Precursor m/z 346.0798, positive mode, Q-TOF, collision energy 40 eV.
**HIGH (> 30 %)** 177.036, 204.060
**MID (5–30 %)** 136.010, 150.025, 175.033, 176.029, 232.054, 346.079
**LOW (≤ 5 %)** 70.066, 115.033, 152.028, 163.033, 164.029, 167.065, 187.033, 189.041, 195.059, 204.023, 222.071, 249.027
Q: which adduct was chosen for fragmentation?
[M+H]+
Elemental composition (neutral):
C15H15N5OS2
What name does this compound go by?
N-(3-methyl-1,2-thiazol-4-yl)-1-{thieno[2,3-d]pyrimidin-4-yl}pyrrolidine-2-carboxamide
Deduced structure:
Cc1nscc1NC(=O)C1CCCN1c1ncnc2sccc12
